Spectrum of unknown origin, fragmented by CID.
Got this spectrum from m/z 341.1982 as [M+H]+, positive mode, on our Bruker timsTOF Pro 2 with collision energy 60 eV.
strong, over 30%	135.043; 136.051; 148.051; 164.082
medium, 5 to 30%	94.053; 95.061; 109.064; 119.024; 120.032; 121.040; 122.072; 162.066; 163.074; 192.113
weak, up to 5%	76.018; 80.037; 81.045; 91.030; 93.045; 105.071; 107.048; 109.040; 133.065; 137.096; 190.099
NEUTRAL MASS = 340.1899
FRAGMENTS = 164.082 C8H10N3O+, 148.051 C7H6N3O+, 136.051 C6H6N3O+
FORMULA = C19H24N4O2
GROUPS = alcohol; aniline nitrogen; urea; benzene ring; pyridine
SMILES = CCN(CC)c1ccc(NC(=O)NC2c3ccccc3CC2O)cn1
NAME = 1-[6-(diethylamino)pyridin-3-yl]-3-[(1R,2S)-2-hydroxy-2,3-dihydro-1H-inden-1-yl]urea
